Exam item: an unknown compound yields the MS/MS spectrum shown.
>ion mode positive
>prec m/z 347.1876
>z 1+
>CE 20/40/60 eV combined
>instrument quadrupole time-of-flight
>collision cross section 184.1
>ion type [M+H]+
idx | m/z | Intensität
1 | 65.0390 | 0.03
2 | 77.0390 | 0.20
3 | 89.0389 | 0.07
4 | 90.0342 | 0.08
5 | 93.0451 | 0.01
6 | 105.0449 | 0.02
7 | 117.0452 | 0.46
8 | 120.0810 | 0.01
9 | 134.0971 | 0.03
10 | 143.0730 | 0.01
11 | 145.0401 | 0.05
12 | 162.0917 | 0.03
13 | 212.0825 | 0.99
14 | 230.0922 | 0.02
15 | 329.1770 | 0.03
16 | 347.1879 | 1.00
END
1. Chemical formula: C21H22N4O
2. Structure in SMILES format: Cc1cccc(N(C)C(=O)c2nc(C3CC3)n(-c3ccccc3)n2)c1C
3. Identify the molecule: 5-cyclopropyl-N-(2,3-dimethylphenyl)-N-methyl-1-phenyl-1H-1,2,4-triazole-3-carboxamide
